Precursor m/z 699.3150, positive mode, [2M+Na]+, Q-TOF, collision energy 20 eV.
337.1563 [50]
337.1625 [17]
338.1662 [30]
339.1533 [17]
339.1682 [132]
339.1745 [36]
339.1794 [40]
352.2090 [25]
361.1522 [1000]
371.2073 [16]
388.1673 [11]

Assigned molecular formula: C20H22N2O3.
